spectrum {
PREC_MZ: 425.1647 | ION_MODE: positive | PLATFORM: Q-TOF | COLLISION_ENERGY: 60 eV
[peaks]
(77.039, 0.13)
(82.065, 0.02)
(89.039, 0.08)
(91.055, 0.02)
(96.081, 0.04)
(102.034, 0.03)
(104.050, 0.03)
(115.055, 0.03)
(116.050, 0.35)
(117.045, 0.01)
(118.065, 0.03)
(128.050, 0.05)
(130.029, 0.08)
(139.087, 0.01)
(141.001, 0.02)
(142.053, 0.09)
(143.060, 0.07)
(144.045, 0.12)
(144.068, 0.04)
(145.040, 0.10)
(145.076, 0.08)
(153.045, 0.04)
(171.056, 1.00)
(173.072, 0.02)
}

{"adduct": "[M+H]+", "neutral_mass": "424.1569", "precursor_ion": "C22H25N4O3S+", "fragments": "171.056 C10H7N2O+; 153.045 C10H5N2+; 145.076 C9H9N2+; 145.040 C8H5N2O+; 143.060 C9H7N2+; 128.050 C9H6N+; 96.081 C6H10N+; 77.039 C6H5+", "diagnostic_ions": "77.039 = phenyl", "formula": "C22H24N4O3S", "rdbe": "13", "groups": "amide, sulfonamide, benzene ring, piperidine, pyrazole", "smiles": "c1cnn(-c2ccccc2)c1C(=O)NCC1CCN(S(=O)(=O)c2ccccc2)CC1"}
